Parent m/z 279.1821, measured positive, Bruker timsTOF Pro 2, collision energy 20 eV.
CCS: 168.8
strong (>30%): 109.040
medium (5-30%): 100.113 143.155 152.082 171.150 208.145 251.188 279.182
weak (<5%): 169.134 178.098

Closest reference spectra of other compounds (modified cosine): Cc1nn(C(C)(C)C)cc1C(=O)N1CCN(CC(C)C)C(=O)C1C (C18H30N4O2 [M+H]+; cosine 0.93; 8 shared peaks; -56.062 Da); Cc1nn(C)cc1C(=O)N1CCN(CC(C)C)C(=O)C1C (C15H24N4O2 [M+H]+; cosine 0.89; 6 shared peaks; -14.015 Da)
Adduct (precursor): [M+H]+
So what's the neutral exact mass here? 278.1743
Formulas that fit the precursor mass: C14H22N4O2 (+2.0 ppm), C13H27ClN2O2 (-4.6 ppm), C9H23ClN8 (+5.0 ppm); 7 CHNOPSFCl formulas within 10 ppm
Identify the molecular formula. C14H22N4O2
Precursor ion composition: C14H23N4O2+
Precursor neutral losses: CO (carbon monoxide) to 251.188
Connectivity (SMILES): C1(C)C(=O)N(CC(C)C)CCN1C(=O)c1cn[nH]c1C
Molecule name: 3-methyl-4-(5-methyl-1H-pyrazole-4-carbonyl)-1-(2-methylpropyl)piperazin-2-one
